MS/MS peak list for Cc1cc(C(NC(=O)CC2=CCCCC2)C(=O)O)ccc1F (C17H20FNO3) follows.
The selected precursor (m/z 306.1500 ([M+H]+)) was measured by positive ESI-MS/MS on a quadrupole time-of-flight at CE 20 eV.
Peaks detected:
**STRONG, 30-100%** 167.051, 184.078
**MEDIUM, 5-30%** 95.086, 138.072, 260.146
**WEAK, 0-5%** 306.151, 139.056
Ion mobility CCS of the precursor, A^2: 248.8
